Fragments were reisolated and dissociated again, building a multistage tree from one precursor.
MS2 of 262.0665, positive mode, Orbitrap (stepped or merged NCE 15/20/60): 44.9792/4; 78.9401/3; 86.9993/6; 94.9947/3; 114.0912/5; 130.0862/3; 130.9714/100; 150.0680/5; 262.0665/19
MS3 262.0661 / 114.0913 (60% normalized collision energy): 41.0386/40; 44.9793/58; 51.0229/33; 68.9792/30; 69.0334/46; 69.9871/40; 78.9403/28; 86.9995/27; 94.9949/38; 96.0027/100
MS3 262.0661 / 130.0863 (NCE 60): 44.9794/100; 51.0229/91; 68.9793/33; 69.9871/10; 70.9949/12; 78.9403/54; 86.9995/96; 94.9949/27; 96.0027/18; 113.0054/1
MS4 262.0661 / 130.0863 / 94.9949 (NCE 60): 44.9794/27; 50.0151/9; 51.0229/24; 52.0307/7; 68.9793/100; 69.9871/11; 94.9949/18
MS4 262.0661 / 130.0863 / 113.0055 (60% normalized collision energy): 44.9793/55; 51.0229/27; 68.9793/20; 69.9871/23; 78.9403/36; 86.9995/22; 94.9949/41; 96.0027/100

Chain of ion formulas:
C11H17ClNO2S+, minus C5H5ClOS gives C6H12NO+
C11H17ClNO2S+, minus C5H5ClS gives C6H12NO2+
{"adduct": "[M+H]+", "formula": "C11H16ClNO2S", "smiles": "C(CCN(CC)Cc1ccc(Cl)s1)C(=O)O"}
